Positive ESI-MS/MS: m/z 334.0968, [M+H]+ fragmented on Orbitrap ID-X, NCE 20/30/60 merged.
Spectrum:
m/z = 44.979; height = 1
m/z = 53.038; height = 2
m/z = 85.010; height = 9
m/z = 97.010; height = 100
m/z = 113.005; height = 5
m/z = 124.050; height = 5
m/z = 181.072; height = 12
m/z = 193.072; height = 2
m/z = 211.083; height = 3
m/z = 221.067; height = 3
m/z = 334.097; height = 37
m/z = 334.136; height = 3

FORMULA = C14H15N5O3S
SMILES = Cn1c(=O)c2c(ncn2CC(=O)NCc2ccsc2)n(C)c1=O
